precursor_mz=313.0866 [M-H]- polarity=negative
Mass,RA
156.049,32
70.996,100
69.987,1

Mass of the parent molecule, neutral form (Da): 314.0936
Formulas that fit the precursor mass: C13H18N2O5S (+0.7 ppm), C15H15N4O2P (+2.0 ppm), C10H16F6O4 (-4.5 ppm); 65 CHNOPSFCl formulas within 10 ppm
What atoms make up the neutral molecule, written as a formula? C13H18N2O5S
Which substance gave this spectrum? 4-[2-(1-methoxyethyl)-4-methyl-1,3-thiazole-5-carbonyl]morpholine-2-carboxylic acid
Compound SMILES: s1c(C(C)OC)nc(C)c1C(=O)N1CCOC(C(=O)O)C1
Instrument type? Bruker timsTOF Pro 2
Collision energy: 40 eV
CCS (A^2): 173.8
